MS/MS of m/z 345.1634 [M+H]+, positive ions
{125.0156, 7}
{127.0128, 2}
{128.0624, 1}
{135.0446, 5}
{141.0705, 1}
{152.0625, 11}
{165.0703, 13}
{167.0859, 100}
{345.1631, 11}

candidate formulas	C19H21F5 (-0.6 ppm), C19H24N2O2S (+0.8 ppm), C16H23ClF2N4 (-5.3 ppm), C15H30ClFO3S (-7.8 ppm), C17H23F3N2S (+7.9 ppm); 63 CHNOPSFCl formulas within 10 ppm
formula	C19H24N2O2S
fragments	167.0859 C13H11+; 165.0703 C13H9+; 152.0625 C12H8+
smiles	CS(=O)(=O)NC1CCN(Cc2ccc(-c3ccccc3)cc2)CC1
instrument	Bruker timsTOF Pro 2
collision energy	stepped 20/40/60 eV
ccs	188.0
